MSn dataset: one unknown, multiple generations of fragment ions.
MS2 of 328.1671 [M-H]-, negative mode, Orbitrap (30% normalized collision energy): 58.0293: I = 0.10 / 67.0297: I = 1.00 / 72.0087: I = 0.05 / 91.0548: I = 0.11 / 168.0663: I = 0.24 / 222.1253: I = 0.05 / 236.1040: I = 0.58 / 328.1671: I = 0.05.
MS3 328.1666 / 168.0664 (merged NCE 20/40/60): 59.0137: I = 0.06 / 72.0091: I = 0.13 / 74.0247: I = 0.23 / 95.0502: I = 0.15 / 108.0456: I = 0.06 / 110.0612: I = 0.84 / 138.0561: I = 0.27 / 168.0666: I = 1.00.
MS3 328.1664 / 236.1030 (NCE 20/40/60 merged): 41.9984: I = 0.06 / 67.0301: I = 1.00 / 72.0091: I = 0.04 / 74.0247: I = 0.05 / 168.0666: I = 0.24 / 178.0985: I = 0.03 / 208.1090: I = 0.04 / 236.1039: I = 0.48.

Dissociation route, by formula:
C18H22N3O3-, minus C10H12N2 gives C8H10NO3-
C18H22N3O3-, minus C7H8 gives C11H14N3O3-
{"formula": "C18H23N3O3", "smiles": "O=C(COCc1ccccc1)NC1CC(Cn2ccnc2)CC1O"}
